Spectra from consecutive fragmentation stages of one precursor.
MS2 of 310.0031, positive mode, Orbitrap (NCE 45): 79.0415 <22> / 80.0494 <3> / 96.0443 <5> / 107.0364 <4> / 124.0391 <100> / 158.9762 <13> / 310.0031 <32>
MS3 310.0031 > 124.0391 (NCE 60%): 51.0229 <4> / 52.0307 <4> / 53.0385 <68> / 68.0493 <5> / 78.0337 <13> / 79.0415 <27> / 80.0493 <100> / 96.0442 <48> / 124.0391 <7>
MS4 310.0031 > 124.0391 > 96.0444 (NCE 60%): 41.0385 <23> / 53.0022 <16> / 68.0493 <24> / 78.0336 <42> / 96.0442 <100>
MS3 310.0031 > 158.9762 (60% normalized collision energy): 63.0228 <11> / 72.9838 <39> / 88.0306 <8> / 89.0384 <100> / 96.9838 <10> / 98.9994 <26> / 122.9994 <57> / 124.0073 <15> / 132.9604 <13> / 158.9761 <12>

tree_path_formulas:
C14H10Cl2NO3+ -(C8H4Cl2O)-> C6H6NO2+ -(CO)-> C5H6NO+
C14H10Cl2NO3+ -(C7H5NO3)-> C7H5Cl2+
Adduct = [M+H]+
Formula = C14H9Cl2NO3
Name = 2-(3,4-dichlorophenyl)-2-oxoethyl isonicotinate
Smiles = O=C(COC(=O)c1ccncc1)c1ccc(Cl)c(Cl)c1
